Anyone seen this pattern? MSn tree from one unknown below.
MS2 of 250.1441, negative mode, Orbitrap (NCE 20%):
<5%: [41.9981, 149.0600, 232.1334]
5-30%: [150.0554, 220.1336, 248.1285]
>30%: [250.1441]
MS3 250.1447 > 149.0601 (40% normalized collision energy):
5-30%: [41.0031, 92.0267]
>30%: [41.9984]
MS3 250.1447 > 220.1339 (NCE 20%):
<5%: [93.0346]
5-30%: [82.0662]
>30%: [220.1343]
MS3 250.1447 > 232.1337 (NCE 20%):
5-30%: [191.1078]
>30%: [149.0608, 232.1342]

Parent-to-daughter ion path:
C14H20NO3- -(C5H11NO)-> C9H9O2-
C14H20NO3- -(CH2O)-> C13H18NO2-
C14H20NO3- -(H2O)-> C14H18NO2-
1. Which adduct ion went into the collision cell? [M-H]-
2. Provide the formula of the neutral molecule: C14H21NO3
3. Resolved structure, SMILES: COc1cccc(C(=O)NC(CO)CC(C)C)c1
